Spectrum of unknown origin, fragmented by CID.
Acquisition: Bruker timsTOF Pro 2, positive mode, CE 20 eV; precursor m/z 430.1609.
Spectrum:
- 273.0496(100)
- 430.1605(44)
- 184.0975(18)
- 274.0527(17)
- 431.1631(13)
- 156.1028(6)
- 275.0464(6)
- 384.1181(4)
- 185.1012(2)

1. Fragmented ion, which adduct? [M+H]+
2. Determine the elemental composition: C22H24FN3O3S
3. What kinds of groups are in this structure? ester, amide, benzene ring, piperidine, thiophene, pyrazole, aryl fluoride
4. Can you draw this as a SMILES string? c1(C)nn(Cc2ccc(F)cc2)c2sc(C(=O)N3CCCC(C(=O)OCC)C3)cc12
